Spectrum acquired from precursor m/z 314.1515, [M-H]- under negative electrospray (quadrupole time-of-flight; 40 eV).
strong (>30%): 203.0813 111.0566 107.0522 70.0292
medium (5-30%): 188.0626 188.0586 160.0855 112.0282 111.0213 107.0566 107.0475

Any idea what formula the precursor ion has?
C17H20N3O3-
State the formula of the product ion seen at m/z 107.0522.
C7H7O-
Fragment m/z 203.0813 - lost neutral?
C6H9NO
Provide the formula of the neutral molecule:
C17H21N3O3
Structure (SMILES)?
COc1cccc(C2(NC(=O)Nc3c(C)noc3C)CCC2)c1
